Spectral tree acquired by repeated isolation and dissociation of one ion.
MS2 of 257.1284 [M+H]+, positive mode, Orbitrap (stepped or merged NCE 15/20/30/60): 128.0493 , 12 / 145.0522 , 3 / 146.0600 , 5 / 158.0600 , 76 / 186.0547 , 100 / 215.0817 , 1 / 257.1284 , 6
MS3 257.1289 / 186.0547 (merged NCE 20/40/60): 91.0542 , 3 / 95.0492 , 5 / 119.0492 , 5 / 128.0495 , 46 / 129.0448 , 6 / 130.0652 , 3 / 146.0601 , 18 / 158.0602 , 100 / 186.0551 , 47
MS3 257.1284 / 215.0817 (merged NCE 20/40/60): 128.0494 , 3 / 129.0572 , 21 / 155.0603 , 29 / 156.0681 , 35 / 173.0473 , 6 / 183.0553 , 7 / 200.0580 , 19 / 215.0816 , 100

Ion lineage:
C15H17N2O2+, minus C4H9N gives C11H8NO2+
C15H17N2O2+, minus C3H6 gives C12H11N2O2+
FORMULA: C15H16N2O2
SMILES: CC1CN(C(=O)COc2cccc3cccnc23)C1
